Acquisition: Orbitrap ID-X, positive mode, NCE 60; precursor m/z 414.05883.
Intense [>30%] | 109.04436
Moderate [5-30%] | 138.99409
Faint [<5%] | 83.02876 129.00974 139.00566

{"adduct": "[M+H]+", "candidate_formulas": "C19H13ClFN5OS (+0.5 ppm), C17H20NO5PS2 (-1.2 ppm), C14H17ClFNO10 (-2.3 ppm), C12H25Cl2NO6S2 (+3.7 ppm), C12H15F3N5O4PS (-4.6 ppm); 119 CHNOPSFCl formulas within 5 ppm", "formula": "C19H13ClFN5OS", "diagnostic_ions": "109.04436 = fluorobenzyl", "smiles": "n1nn(Cc2ccc(F)cc2)c2ncnc(SCC(=O)c3ccc(Cl)cc3)c12"}
